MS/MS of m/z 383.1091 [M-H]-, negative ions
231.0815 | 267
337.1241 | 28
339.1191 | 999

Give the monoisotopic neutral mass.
384.1155
Formulas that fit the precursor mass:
C10H18F6N6OS (-0.8 ppm), C17H21FN2O5S (+2.2 ppm), C23H14F2N4 (-5.9 ppm); 151 CHNOPSFCl formulas within 10 ppm
What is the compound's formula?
C17H21FN2O5S
What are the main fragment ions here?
339.1191 C16H20FN2O3S-
Neutral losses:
CO2 (carbon dioxide) to 339.1191
Proposed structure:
Cc1cc(C(=O)O)c(F)c(S(=O)(=O)N2CCC3(CCN(C)C3=O)CC2)c1
Which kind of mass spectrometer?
Bruker timsTOF Pro 2
Energy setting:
20 eV
CCS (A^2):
185.9
